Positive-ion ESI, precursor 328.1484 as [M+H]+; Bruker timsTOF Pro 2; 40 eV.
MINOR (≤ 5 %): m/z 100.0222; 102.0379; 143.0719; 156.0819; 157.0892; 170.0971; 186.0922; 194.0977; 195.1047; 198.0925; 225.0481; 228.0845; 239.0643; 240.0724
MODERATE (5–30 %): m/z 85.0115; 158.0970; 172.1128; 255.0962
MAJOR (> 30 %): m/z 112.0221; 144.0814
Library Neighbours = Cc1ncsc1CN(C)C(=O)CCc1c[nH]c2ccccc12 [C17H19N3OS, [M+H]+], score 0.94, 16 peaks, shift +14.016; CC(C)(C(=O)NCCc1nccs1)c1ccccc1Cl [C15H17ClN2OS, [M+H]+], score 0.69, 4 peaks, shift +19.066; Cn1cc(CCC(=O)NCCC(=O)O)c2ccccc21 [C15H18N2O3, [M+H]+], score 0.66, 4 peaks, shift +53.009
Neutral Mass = 327.1405
Formula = C18H21N3OS
Fragments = 186.0922 C12H12NO+, 158.0970 C11H12N+, 157.0892 C11H11N+, 144.0814 C10H10N+, 112.0221 C5H6NS+
Smiles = Cc1ncsc1CN(C)C(=O)CCc1c[nH]c2c(C)cccc12
